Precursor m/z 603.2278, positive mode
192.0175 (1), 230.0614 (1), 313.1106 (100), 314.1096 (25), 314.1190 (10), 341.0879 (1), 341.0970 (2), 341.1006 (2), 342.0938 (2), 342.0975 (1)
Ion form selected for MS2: [2M+Na]+
Neutral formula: C14H18N4OS
Can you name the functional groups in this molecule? amide; thioether; benzene ring
Suggested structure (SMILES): CC(Sc1nncn1C)C(=O)NCCc1ccccc1
Which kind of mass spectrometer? Bruker timsTOF Pro 2
Collision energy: 40 eV
CCS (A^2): 236.8
